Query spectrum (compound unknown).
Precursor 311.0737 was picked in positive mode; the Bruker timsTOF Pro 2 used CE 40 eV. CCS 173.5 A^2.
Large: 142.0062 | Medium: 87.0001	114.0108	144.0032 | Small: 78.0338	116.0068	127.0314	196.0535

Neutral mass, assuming [M+H]+: 311.0737 - 1.0073 = 310.0664 Da.
Mass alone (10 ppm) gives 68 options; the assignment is C13H15ClN4OS, error +2.9 ppm, RDBE 8.
Proposed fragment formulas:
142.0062 C6H5ClNO+, loss of C7H11N3S
114.0108 C5H5ClN+, loss of C8H11N3OS
78.0338 C5H4N+, loss of C8H12ClN3OS
Give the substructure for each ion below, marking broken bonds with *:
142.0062 *C(=O)c1cc(Cl)cn1C
114.0108 *c1cc(Cl)cn1C
78.0338 *c1cc(*)n(C)c1
Correct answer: Cn1cc(Cl)cc1C(=O)N1CCN(c2nccs2)CC1 with formula C13H15ClN4OS
